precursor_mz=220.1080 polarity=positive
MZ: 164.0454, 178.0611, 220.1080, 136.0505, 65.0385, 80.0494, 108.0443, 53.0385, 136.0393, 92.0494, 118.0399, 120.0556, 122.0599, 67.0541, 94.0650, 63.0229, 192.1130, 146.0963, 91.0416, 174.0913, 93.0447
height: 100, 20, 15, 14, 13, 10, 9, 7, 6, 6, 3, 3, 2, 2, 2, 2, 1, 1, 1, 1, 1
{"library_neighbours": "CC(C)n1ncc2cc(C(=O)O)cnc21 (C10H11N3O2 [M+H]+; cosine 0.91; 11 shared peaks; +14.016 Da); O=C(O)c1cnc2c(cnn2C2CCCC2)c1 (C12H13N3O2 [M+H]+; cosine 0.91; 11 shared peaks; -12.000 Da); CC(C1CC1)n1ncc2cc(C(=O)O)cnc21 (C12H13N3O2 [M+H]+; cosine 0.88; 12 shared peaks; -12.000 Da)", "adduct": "[M+H]+", "neutral_mass": "219.1008", "formula": "C11H13N3O2", "fragments": "178.0611 C8H8N3O2+, 164.0454 C7H6N3O2+, 136.0505 C6H6N3O+", "smiles": "CCC(C)n1ncc2cc(C(=O)O)cnc21", "instrument": "Orbitrap ID-X, MSn scans merged into one pseudo-MS2", "collision_energy": "merged NCE 20/30/40/60"}
